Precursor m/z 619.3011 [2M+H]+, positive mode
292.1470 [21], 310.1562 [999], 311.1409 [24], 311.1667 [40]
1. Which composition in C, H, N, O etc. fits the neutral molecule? C18H19N3O2
2. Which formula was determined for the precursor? C36H39N6O4+
3. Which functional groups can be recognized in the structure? amide; lactam; benzene ring; pyridine
4. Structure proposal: Cc1ccc(N2CCCC(NC(=O)c3ccncc3)C2=O)cc1
5. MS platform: Bruker timsTOF Pro 2
6. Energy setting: 20 eV
